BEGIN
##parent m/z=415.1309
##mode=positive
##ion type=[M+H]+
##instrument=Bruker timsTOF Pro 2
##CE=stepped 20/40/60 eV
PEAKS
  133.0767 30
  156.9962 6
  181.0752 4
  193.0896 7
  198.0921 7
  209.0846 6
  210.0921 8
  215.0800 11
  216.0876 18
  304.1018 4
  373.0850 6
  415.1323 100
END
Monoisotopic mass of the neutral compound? 414.1225. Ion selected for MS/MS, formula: C19H22F3N2O3S+. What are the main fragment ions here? 373.0850 C16H16F3N2O3S+; 304.1018 C16H18NO3S+; 215.0800 C10H10F3N2+; 156.9962 C6H5O3S+. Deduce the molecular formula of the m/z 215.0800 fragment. C10H10F3N2+. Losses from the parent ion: C3H6 (propene) to 373.0850. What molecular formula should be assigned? C19H21F3N2O3S. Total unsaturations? 9. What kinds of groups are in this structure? tertiary amine; aniline nitrogen; sulfonamide; benzene ring; trifluoromethyl. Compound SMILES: c1cc(OC(C)C)ccc1S(=O)(=O)Nc1cccc2c1CN(CC(F)(F)F)C2.
